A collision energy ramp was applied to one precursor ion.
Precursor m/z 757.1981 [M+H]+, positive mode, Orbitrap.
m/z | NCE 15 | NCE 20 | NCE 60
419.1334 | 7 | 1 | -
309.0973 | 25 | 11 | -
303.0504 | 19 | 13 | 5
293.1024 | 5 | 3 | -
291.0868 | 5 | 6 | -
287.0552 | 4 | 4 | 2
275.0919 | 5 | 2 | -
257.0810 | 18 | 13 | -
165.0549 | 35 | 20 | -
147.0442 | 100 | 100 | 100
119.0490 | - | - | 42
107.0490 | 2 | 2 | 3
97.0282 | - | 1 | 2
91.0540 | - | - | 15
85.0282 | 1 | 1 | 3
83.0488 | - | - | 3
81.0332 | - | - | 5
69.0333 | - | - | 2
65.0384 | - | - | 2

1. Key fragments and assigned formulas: 309.0973 C15H17O7+; 303.0504 C15H11O7+; 257.0810 C15H13O4+; 165.0549 C9H9O3+; 147.0442 C9H7O2+; 119.0490 C8H7O+; 91.0540 C7H7+
2. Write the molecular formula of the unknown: C36H36O18
3. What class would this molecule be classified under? Flavonoid glycosides
4. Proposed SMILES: C1(O)C(C)OC(OCC2OC(Oc3c(-c4ccc(O)c(O)c4)oc4cc(O)cc(O)c4c3=O)C(O)C(O)C2OC(=O)C=Cc2ccc(O)cc2)C(O)C1O
5. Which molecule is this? Variabiloside E
6. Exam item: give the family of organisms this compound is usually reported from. Rubiaceae
